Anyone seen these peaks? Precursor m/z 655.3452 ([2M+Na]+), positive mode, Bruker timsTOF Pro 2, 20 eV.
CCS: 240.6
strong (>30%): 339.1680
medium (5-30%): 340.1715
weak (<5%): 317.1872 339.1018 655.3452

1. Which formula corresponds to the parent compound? C18H24N2O3
